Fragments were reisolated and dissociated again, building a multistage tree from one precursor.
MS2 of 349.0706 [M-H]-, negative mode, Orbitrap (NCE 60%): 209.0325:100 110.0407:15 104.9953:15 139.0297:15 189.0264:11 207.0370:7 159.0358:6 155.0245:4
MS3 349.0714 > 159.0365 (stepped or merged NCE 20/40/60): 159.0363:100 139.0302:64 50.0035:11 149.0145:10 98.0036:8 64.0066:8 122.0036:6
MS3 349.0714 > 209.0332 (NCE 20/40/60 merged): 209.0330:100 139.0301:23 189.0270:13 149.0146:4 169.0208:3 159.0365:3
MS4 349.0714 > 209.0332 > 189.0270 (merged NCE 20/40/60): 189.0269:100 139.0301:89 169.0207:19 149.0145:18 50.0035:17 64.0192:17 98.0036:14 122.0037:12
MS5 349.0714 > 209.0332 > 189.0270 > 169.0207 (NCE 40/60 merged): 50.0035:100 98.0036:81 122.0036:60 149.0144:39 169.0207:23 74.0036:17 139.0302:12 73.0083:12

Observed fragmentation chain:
C16H9F4N4O- -(C7H5F3N2O)-> C9H4FN2-
C16H9F4N4O- -(C6H5FN2O)-> C10H4F3N2- -(FH)-> C10H3F2N2- -(FH)-> C10H2FN2-
{"formula": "C16H10F4N4O", "smiles": "O=C(Nc1ccncc1)c1cnn(-c2ccccc2F)c1C(F)(F)F"}
